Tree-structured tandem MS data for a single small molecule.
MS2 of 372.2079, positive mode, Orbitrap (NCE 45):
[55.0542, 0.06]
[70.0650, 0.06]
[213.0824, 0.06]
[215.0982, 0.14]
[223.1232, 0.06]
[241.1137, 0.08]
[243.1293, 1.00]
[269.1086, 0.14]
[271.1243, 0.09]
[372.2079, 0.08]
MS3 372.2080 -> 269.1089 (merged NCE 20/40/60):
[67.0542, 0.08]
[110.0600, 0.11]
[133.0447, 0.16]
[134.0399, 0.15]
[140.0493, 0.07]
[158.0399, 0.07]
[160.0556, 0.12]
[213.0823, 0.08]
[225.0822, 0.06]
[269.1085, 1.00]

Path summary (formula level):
C21H27FN3O2+ -(C5H13NO)-> C16H14FN2O+
1. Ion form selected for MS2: [M+H]+
2. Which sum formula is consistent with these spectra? C21H26FN3O2
3. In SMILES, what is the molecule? COCc1cc(N2CCCC(C(=O)NCC3CC3)C2)c2cc(F)ccc2n1
